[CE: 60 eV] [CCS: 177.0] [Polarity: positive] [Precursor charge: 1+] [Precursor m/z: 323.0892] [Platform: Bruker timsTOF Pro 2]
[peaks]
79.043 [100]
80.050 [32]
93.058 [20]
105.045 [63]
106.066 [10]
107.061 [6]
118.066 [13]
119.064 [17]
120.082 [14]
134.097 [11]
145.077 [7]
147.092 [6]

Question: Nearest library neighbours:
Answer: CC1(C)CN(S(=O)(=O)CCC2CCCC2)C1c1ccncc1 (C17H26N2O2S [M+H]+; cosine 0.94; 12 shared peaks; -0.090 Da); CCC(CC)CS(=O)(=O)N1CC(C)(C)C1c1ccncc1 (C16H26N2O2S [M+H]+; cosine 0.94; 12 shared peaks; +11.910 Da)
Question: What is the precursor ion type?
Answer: [M+H]+
Question: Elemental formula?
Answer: C15H18N2O2S2
Question: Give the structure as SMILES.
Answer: Cc1csc(S(=O)(=O)N2CC(C)(C)C2c2ccncc2)c1
